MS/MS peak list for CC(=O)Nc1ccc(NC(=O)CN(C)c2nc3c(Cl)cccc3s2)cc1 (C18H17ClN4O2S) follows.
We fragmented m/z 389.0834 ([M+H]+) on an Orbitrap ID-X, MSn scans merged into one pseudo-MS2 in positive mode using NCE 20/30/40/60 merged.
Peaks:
63.023  10
90.034  8
106.995  6
108.003  7
134.006  43
135.014  7
142.972  6
152.016  3
162.012  8
169.983  70
183.998  5
211.009  100
239.004  65
389.084  4
